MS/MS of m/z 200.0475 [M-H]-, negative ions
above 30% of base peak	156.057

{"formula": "C7H8FN3O3", "neutral_losses": "CO2 (carbon dioxide) to 156.057", "groups": "carboxylic acid", "smiles": "O=C(O)c1cn(C2COCC2F)nn1", "instrument": "Orbitrap ID-X", "collision_energy": "NCE 20%"}
